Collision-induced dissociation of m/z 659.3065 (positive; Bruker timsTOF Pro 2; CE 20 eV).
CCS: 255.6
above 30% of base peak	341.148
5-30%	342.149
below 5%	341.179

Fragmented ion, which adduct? [2M+Na]+
Mass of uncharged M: 318.1580
What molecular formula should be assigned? C17H22N2O4
Annotated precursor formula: C34H44N4NaO8+
What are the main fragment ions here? 341.148 C17H22N2NaO4+
